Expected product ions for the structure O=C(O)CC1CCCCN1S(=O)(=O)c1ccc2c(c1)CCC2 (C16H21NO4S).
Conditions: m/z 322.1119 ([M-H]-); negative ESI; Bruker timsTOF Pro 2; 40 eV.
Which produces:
117.0701 39 C9H9-
181.0312 999 C9H9O2S-
196.0420 337
196.0468 184
278.1204 534 C15H20NO2S-
